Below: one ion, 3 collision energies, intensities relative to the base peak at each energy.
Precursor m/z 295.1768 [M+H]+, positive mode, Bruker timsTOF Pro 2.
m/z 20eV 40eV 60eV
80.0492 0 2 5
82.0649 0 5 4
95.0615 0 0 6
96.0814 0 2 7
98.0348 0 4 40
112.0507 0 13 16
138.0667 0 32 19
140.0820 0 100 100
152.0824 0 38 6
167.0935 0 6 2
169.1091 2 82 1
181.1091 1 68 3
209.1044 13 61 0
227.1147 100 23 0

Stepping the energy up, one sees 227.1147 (C9H15N4O3+) lose its lead to 140.0820 (C6H10N3O+).
1. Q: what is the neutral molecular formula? C14H22N4O3
2. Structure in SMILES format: [nH]1[nH]c(=O)nc1C1CCCN(C(=O)COC2CCCC2)C1
3. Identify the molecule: 5-{1-[2-(cyclopentyloxy)acetyl]piperidin-3-yl}-2,3-dihydro-1H-1,2,4-triazol-3-one
